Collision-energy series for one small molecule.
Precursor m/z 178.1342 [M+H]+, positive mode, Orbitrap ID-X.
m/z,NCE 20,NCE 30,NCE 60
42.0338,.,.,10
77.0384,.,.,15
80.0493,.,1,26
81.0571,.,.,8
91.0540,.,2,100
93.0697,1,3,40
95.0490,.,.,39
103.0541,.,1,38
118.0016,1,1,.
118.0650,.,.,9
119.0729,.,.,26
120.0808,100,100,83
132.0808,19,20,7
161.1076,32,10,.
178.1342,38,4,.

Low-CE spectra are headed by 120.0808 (C8H10N+); high-CE spectra are headed by 91.0540 (C7H7+).
Fragments: 161.1076 C10H13N2+; 132.0808 C9H10N+; 120.0808 C8H10N+; 119.0729 C8H9N+; 103.0541 C8H7+; 93.0697 C7H9+; 91.0540 C7H7+; 77.0384 C6H5+
Formula: C10H15N3
Class: Benzene and substituted derivatives / Phenylmethylamines
Smiles: CC(N)=NCc1cccc(CN)c1
